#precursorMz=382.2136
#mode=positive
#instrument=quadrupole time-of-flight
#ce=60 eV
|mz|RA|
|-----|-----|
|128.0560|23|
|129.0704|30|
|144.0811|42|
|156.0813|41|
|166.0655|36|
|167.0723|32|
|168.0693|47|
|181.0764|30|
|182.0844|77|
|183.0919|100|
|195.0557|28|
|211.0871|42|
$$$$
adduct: [M+H]+
formula: C22H27N3O3
smiles: CC1(C)CN(C(=O)c2cnn(-c3ccccc3)c2C2CC2)CC2(CCOC2)O1
